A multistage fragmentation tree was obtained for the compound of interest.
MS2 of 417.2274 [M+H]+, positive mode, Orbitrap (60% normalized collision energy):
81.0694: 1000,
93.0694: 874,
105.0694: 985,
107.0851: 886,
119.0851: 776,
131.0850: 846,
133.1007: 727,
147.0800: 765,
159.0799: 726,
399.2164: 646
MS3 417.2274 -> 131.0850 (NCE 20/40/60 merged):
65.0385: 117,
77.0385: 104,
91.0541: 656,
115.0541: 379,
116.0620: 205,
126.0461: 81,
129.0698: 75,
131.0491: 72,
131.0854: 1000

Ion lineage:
C24H33O6+ -(C14H22O6)-> C10H11+
Q: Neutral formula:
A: C24H32O6
Q: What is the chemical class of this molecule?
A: Lipids and lipid-like molecules / Steroids and steroid derivatives
Q: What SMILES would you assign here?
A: CC12CCC(O)CC1CCC1C2C(=O)C(O)C2(C)C(c3ccc(=O)oc3)CCC12O
Q: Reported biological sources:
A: Bufo gargarizans, Bufo bufo
